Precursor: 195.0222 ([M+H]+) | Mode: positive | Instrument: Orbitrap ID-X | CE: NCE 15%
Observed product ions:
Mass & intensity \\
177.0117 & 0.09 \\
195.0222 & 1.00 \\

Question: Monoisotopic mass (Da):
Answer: 194.0150
Question: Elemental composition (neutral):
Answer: C8H6N2O2S
Question: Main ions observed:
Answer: 177.0117 C8H5N2OS+
Question: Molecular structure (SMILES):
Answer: O=C(O)c1cc(-c2cccs2)[nH]n1
